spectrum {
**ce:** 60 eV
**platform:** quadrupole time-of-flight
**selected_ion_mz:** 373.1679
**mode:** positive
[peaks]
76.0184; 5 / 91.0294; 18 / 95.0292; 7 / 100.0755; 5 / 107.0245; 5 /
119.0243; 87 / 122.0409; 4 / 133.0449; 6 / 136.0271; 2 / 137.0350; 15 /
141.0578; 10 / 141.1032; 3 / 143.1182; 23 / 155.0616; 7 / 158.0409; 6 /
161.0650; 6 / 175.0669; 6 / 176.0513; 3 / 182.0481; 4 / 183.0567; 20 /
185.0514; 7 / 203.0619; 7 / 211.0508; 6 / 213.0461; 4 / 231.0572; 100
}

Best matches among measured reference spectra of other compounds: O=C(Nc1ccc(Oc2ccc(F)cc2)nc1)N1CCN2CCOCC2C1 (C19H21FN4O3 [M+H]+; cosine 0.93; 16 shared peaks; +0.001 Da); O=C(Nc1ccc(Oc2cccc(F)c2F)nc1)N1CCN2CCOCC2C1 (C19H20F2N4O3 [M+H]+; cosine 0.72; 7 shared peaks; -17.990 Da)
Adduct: [M+H]+
Computed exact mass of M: 372.1598
What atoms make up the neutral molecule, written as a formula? C19H21FN4O3
Diagnostic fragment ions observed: 100.0755 = methylene-morpholinium
Please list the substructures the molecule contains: tertiary amine, urea, benzene ring, pyridine, piperazine, morpholine, aryl fluoride
Inferred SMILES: C(=O)(Nc1ccc(Oc2cccc(F)c2)nc1)N1CCN2CCOCC2C1
